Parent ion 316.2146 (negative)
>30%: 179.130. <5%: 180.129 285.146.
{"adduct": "[M-H]-", "formula": "C17H27N5O", "groups": "tertiary amine; urea; piperazine; imidazole", "smiles": "CCN1CCN(C(=O)NCCC2=CCCC2)CC1c1ncc[nH]1", "name": "N-[2-(cyclopent-1-en-1-yl)ethyl]-4-ethyl-3-(1H-imidazol-2-yl)piperazine-1-carboxamide", "instrument": "Bruker timsTOF Pro 2", "collision_energy": "20 eV", "ccs": "189.5"}
